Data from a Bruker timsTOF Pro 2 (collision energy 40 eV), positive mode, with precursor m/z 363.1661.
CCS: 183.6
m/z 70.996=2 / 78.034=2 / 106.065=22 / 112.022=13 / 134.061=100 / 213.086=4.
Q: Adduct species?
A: [M+H]+
Q: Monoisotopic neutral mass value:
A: 362.1577
Q: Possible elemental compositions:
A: C18H23FN4OS (+3.2 ppm), C15H27N2O6P (-5.1 ppm), C16H27ClN2O5 (-5.6 ppm), C15H27FN4OS2 (-6.1 ppm), C15H29F3O2S2 (+7.5 ppm); 78 CHNOPSFCl formulas within 10 ppm
Q: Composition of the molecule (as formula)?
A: C18H23FN4OS
Q: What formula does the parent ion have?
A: C18H24FN4OS+
Q: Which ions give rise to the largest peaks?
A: 134.061 C8H8NO+, 112.022 C5H6NS+, 106.065 C7H8N+
Q: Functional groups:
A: amide; tertiary amine; pyridine; pyrrolidine; thiazole
Q: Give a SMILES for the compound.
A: Cc1nc(CN2CC(F)CC2CNC(=O)CCc2ccccn2)cs1
Q: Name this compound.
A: N-{[(2S,4S)-4-fluoro-1-[(2-methyl-1,3-thiazol-4-yl)methyl]pyrrolidin-2-yl]methyl}-3-(pyridin-2-yl)propanamide
